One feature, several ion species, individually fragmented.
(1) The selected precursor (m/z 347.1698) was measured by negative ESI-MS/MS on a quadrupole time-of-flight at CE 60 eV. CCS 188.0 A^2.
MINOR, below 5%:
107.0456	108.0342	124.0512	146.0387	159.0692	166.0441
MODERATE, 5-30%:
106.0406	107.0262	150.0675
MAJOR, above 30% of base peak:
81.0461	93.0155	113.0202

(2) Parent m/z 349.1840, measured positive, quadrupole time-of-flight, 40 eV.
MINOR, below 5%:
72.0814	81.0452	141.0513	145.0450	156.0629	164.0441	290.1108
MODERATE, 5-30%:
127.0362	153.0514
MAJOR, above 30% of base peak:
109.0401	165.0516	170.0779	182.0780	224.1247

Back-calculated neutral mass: 348.1771 from 347.1698 as [M-H]-, 348.1767 from 349.1840 as [M+H]+.
Question: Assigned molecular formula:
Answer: C18H22F2N4O
Question: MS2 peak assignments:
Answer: from the [M-H]- precursor, 150.0675 C7H8N3O-, 113.0202 C6H3F2-, 107.0262 C5H3N2O-, 106.0406 C5H4N3-, 81.0461 C4H5N2-
Question: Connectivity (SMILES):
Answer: [nH]1cc(C(=O)NC2CCN(C(C)C)C2c2ccc(F)c(F)c2)nc1C
